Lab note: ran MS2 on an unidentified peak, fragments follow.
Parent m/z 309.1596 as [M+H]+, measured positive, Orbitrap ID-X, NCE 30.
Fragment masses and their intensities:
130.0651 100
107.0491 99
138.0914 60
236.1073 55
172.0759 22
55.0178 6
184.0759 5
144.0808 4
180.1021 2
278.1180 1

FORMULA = C19H20N2O2
SMILES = N(C)(Cc1cccc(O)c1)C(=O)CCc1c[nH]c2ccccc12
